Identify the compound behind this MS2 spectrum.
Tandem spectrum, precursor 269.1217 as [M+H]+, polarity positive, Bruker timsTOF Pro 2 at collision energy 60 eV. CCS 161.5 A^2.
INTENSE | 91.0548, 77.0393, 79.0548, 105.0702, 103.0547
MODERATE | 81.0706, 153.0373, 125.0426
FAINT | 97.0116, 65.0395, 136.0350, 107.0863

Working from [M+H]+: M = 269.1217 - 1.0073 = 268.1144 Da.
Entry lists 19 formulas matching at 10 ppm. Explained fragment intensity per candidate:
C14H18ClFN2 +0.6 ppm, 95%
C14H20O3S +4.1 ppm, 100%
C12H17FN4S -5.1 ppm, 100%
C15H13FN4 +7.5 ppm, 95%
Tie-break: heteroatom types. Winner C14H20O3S (+4.1 ppm, RDBE 5); runner-up C12H17FN4S needs more element kinds.
Reading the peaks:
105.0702 C8H9+, loss of C6H12O3S
103.0547 C8H7+, loss of C6H14O3S
91.0548 C7H7+, loss of C7H14O3S
79.0548 C6H7+, loss of C8H14O3S
77.0393 C6H5+, loss of C8H16O3S; phenyl
Likely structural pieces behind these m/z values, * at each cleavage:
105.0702 *c1ccc(C)c(C)c1
103.0547 *c1ccc(C)c(C)c1
With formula C14H20O3S, the structure that explains the spectrum is Cc1ccc(S(=O)(=O)CC2CCCCO2)cc1C.
Stereo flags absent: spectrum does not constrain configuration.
